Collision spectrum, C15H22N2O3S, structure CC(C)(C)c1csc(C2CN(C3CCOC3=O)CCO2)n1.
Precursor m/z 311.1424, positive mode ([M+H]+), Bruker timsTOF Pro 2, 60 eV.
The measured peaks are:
strong (>30%): 70.065 [C4H8N+] 100.040 [C4H6NO2+] 100.076 [C5H10NO+] 128.071 [C6H10NO2+] 156.066 [C7H10NO3+] 195.095 [C10H15N2S+]
medium (5-30%): 72.044 [C3H6NO+] 80.049 [C5H6N+] 82.065 [C5H8N+] 98.060 [C5H8NO+] 112.022 [C5H6NS+] 139.033 [C6H7N2S+] 140.053 [C7H10NS+] 152.053 [C8H10NS+] 153.060 155.077 [C8H13NS+] 166.068 [C9H12NS+] 168.085 [C9H14NS+]
